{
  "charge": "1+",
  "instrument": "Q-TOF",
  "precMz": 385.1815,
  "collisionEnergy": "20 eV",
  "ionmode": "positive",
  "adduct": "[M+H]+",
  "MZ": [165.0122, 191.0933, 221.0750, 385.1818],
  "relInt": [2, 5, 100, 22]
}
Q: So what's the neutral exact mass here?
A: 384.1732
Q: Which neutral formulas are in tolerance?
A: C19H24N6OS (+2.6 ppm), C21H30F2S2 (-3.8 ppm), C23H28O3S (-4.4 ppm), C16H28N6OS2 (-6.2 ppm); 87 CHNOPSFCl formulas within 10 ppm
Q: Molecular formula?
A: C19H24N6OS
Q: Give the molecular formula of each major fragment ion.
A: 221.0750 C11H13N2OS+; 191.0933 C9H11N4O+
Q: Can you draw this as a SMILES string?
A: Cc1nn(CC(C)C)c2sc(C(=O)N3CCN(c4ncccn4)CC3)cc12
